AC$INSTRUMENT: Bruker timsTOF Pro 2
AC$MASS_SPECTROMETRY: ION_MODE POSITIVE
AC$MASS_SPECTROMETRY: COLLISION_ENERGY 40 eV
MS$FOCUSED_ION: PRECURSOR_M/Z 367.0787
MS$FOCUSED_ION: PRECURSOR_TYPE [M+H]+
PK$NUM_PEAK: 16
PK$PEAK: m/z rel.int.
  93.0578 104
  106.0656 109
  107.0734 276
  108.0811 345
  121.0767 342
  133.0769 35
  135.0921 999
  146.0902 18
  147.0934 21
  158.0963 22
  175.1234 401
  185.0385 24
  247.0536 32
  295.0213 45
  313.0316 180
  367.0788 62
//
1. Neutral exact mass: 366.0708
2. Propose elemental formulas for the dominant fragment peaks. 175.1234 C11H15N2+; 135.0921 C8H11N2+; 108.0811 C7H10N+
3. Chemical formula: C16H18N2O4S2
4. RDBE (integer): 9
5. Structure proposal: Cc1ccc(CN(CC2CC2)S(=O)(=O)c2csc(C(=O)O)c2)cn1
